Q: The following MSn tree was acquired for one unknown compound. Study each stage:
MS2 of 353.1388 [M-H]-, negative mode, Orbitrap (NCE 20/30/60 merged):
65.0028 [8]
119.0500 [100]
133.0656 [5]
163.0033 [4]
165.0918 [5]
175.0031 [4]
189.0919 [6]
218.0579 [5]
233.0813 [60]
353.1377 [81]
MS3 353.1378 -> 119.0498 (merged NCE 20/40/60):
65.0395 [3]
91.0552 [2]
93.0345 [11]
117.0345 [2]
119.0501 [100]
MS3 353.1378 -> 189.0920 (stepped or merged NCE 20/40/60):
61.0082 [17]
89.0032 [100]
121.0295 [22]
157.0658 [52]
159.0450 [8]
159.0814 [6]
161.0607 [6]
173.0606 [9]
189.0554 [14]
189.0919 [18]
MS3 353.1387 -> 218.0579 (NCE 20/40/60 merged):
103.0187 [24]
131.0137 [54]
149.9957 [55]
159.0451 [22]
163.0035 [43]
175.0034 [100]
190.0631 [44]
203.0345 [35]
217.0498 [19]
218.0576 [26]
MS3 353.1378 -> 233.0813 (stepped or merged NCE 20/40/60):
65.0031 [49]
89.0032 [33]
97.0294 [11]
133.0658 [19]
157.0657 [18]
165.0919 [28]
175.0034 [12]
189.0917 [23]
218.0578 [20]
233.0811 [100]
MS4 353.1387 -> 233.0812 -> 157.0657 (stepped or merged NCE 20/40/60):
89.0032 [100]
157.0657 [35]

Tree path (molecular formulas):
C21H21O5- -(C13H14O4)-> C8H7O-
C21H21O5- -(C9H8O3)-> C12H13O2-
C21H21O5- -(C9H11O)-> C12H10O4-
C21H21O5- -(C8H8O)-> C13H13O4- -(C2H4O3)-> C11H9O-
1. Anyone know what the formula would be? C21H22O5
2. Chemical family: Flavans
3. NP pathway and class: Shikimates and Phenylpropanoids / Flavonoids
4. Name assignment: Isoxanthohumol(Sophora)
5. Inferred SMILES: COc1cc(O)c(CC=C(C)C)c2c1C(=O)CC(c1ccc(O)cc1)O2
